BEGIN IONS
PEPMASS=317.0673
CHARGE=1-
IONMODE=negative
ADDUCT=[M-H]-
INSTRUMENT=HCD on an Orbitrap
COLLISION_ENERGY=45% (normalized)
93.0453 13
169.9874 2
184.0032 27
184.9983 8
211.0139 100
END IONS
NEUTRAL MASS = 318.0751
FORMULA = C15H12F2N4S
FRAGMENTS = 211.0139 C9H5F2N2S-, 184.0032 C8H4F2NS-, 93.0453 C5H5N2-
SMILES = Fc1cc(F)c2nc(NC3CN(c4ccccn4)C3)sc2c1
